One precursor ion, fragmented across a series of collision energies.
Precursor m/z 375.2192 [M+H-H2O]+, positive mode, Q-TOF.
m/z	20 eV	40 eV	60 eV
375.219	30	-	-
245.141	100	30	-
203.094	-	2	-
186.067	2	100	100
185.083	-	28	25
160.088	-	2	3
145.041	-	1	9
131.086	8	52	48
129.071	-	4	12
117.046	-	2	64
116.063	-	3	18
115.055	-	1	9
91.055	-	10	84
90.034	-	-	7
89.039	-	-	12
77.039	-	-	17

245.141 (C13H17N4O+) rules the low-energy spectrum, and 186.067 (C10H8N3O+) rules the high-energy one.
- Chemical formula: C23H28N4O2
- SMILES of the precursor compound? CC1CCN(c2cc(C(=O)NC3CCN(C(=O)c4ccccc4)CC3)ccn2)C1
